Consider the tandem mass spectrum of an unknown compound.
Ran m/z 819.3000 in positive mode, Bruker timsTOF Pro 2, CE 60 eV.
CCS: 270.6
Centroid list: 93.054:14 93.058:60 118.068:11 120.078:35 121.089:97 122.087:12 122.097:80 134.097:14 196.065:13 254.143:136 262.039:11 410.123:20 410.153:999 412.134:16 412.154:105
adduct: [2M+H]+
neutral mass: 409.1460
precursor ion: C44H47N6O6S2+
fragments: 410.153 C22H24N3O3S+; 122.097 C8H12N+; 121.089 C8H11N+; 93.058 C6H7N+
formula: C22H23N3O3S
rdbe: 13
groups: amide, aniline nitrogen, sulfonamide, benzene ring, pyridine
smiles: CC(C)(CNC(=O)c1ccc(S(=O)(=O)Nc2ccccc2)cc1)c1ccncc1
